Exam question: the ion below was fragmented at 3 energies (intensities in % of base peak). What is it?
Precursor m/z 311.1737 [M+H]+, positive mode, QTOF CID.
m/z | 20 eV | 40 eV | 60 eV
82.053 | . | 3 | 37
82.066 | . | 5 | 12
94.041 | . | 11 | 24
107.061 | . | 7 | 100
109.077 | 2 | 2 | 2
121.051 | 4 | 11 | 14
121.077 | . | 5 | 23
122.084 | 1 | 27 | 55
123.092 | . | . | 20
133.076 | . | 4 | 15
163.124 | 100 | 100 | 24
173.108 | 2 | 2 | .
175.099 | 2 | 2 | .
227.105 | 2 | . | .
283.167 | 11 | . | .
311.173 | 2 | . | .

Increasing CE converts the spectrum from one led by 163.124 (C10H15N2+) to one led by 107.061 (C6H7N2+).
Chemical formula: C15H18N8
Give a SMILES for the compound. CC1(C)CN(c2nccn3nnnc23)C1c1nccn1C1CC1
